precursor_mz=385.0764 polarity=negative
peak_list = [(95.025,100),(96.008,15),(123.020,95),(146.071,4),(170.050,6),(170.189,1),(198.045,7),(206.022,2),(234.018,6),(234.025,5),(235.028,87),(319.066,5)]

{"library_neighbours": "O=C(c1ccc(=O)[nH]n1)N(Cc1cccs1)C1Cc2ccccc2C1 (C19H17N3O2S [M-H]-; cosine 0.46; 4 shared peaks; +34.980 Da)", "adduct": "[M+HCOO]-", "candidate_formulas": "C20H12N4S (-0.2 ppm), C16H15ClF2N2O2 (-2.4 ppm), C10H20Cl2F2N2O4 (+4.1 ppm), C12H17FO10 (-7.0 ppm), C9H17F4N2O5P (-8.6 ppm); 101 CHNOPSFCl formulas within 10 ppm", "formula": "C16H15ClF2N2O2", "precursor_ion": "C17H16ClF2N2O4-", "fragments": "319.066 C16H13ClFN2O2-; 235.028 C11H8ClN2O2-; 123.020 C5H3N2O2-; 95.025 C4H3N2O-", "groups": "amide, benzene ring, aryl chloride", "smiles": "O=C(Cc1coc(-c2ccc(Cl)cc2)n1)NC1CCC(F)(F)C1", "instrument": "Bruker timsTOF Pro 2", "collision_energy": "60 eV", "ccs": "192.4"}
